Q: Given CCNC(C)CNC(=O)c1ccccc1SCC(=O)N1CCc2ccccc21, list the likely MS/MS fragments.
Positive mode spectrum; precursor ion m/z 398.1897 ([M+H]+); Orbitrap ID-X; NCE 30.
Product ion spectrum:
58.0651: 15 | 86.0963: 37 | 132.0808: 22 | 146.0600: 70 | 190.0686: 28 | 192.0479: 100 | 206.0638: 27 | 234.0586: 76 | 279.1164: 14 | 296.0745: 13 | 353.1320: 24 | 398.1898: 14
